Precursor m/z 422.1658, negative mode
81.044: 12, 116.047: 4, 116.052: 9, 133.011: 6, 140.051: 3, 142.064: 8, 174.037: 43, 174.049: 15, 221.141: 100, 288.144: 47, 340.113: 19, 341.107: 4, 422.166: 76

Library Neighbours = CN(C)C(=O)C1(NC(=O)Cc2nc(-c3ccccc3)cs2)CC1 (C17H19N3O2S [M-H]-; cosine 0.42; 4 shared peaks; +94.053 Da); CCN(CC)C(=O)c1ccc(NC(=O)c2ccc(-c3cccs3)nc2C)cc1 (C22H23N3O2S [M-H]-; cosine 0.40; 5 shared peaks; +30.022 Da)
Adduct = [M-H]-
Neutral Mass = 423.1729
Formula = C22H25N5O2S
Fragments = 340.113 C18H18N3O2S-, 221.141 C11H17N4O-, 174.037 C10H8NS-
Groups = amide; benzene ring; piperidine; pyrazole; thiazole
Smiles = Cn1cc(C(=O)NCC2CCN(C(=O)c3cnc(Cc4ccccc4)s3)CC2)cn1
Instrument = Bruker timsTOF Pro 2
Collision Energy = 40 eV
Ccs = 199.8
